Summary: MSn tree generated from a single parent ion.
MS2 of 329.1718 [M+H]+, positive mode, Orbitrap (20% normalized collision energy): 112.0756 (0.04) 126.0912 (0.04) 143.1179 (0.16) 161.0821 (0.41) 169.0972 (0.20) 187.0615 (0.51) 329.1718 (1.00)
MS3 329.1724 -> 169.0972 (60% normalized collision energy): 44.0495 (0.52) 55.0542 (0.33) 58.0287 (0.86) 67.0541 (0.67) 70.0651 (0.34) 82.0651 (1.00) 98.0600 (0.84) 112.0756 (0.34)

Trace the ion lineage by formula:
C16H21N6O2+ -(C8H8N4)-> C8H13N2O2+
Q: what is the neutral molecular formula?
C16H20N6O2
Inferred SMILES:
CN1CC(CCNC(=O)Nc2cnn(-c3ccncc3)c2)CC1=O
